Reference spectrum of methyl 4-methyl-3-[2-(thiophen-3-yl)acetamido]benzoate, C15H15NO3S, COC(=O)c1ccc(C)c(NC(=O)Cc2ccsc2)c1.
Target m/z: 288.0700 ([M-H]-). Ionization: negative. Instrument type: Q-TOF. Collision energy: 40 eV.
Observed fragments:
{"msms": [[105.0588, 100], [149.0485, 67], [164.0715, 43], [122.9916, 39], [131.0376, 21], [190.0504, 6], [94.9949, 5]]}
